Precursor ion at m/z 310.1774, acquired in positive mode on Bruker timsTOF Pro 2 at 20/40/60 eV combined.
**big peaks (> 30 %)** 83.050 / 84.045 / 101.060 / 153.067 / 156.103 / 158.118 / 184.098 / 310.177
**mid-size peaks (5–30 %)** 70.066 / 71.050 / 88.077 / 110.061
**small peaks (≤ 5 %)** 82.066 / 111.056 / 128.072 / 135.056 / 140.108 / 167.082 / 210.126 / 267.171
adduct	[M+H]+
formula	C15H23N3O4
groups	urea; morpholine
smiles	C(=O)(Nc1c(CC)noc1C)N1CC(C)OC2(CCOC2)C1
